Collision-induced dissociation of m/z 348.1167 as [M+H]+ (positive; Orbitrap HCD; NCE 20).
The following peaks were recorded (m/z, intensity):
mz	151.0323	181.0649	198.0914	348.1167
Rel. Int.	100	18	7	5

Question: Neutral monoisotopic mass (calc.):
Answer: 347.1092
Question: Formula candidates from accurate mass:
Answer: C20H17N3OS (+0.5 ppm), C12H27ClNO4PS (+2.1 ppm), C8H17F3N7O3P (+3.4 ppm), C11H17N5O8 (+4.9 ppm); 44 CHNOPSFCl formulas within 5 ppm
Question: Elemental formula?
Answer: C20H17N3OS
Question: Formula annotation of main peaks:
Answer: 198.0914 C13H12NO+; 181.0649 C13H9O+; 151.0323 C7H7N2S+
Question: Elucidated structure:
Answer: Cc1ccnc(NC(=S)NC(=O)c2ccc(-c3ccccc3)cc2)c1
